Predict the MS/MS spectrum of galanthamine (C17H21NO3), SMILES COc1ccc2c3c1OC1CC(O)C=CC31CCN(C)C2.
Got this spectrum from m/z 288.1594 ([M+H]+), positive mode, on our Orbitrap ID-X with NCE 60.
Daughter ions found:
[55.018, 18] "C3H3O+"
[169.065, 10] "C12H9O+"
[170.073, 11] "C12H10O+"
[181.065, 14] "C13H9O+"
[182.073, 23] "C13H10O+"
[183.044, 28] "C12H7O2+"
[198.067, 100] "C13H10O2+"
[213.091, 21] "C14H13O2+"
